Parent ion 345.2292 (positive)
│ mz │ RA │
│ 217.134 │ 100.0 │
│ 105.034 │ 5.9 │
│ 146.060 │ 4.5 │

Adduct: [M+H]+
Formula: C19H28N4O2
Diagnostic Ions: 105.034 = benzoyl
Smiles: CCN1CCN(c2ccc(C(=O)N3CCCNC(=O)C3C)cc2)CC1
Name: 4-[4-(4-ethylpiperazin-1-yl)benzoyl]-3-methyl-1,4-diazepan-2-one
Instrument: Bruker timsTOF Pro 2
Collision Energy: 40 eV
Ccs: 190.7
